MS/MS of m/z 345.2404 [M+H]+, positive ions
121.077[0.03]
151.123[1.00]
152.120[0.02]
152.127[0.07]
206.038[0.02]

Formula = C18H28N6O
Fragments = 151.123 C9H15N2+
Smiles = CCc1nn(C)c(CC)c1CN1CCN(c2cncc(OC)n2)CC1
Instrument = Bruker timsTOF Pro 2
Collision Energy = 40 eV
Ccs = 260.9
